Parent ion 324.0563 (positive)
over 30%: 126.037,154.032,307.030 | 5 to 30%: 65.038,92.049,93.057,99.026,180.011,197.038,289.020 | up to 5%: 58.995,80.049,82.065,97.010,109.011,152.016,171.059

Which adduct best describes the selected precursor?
[M+H]+
What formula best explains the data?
C14H14ClN3O2S
What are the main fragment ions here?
307.030 C14H12ClN2O2S+; 180.011 C8H6NO2S+; 154.032 C7H8NOS+; 126.037 C6H8NS+; 92.049 C6H6N+
NEUTRAL_LOSSES:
H3N (ammonia) to 307.030
Groups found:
amide, urea, benzene ring, thiophene, aryl chloride
Structure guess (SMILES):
Cc1sc(NC(=O)Nc2ccc(Cl)cc2)c(C(N)=O)c1C
Which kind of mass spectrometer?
Orbitrap ID-X, MSn scans merged into one pseudo-MS2
Energy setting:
stepped or merged NCE 15/20/40/60
